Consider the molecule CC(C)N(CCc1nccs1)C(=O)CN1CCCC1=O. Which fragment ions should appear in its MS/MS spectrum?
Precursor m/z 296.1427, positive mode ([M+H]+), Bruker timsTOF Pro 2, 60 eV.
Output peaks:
Ion m/z | 98.0604 | 112.0219 | 70.0657 | 100.0220 | 69.0341 | 68.0501
abundance | 999 | 646 | 461 | 146 | 137 | 40
Ion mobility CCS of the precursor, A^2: 162.1
